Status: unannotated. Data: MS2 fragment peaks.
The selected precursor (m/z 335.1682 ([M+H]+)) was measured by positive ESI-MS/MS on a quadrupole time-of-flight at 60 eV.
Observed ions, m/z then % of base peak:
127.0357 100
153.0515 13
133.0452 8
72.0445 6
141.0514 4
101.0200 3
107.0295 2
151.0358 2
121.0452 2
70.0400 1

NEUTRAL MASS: 334.1605
PRECURSOR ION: C17H21F2N4O+
FRAGMENTS: 153.0515 C9H7F2+; 141.0514 C8H7F2+; 133.0452 C9H6F+; 127.0357 C7H5F2+; 72.0445 C3H6NO+
FORMULA: C17H20F2N4O
RDBE: 9
GROUPS: amide, benzene ring, aryl fluoride
SMILES: O=C(CCn1cncn1)NCC1(c2c(F)cccc2F)CCCC1
